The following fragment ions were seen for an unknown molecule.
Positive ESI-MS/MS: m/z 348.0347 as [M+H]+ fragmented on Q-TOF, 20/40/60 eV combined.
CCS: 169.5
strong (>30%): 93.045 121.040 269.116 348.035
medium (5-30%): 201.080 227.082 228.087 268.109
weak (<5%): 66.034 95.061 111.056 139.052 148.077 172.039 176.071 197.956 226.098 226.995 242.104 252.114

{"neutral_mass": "347.0269", "fragments": "269.116 C15H15N3O2+; 268.109 C15H14N3O2+; 121.040 C6H5N2O+; 95.061 C5H7N2+; 93.045 C5H5N2+", "neutral_losses": "Br (a bromine radical) to 269.116, BrH (hydrogen bromide) to 268.109", "formula": "C15H14BrN3O2", "groups": "amide, benzene ring, aryl bromide", "smiles": "Cc1cnc(C(=O)N2CC(C)Oc3ccc(Br)cc32)cn1"}
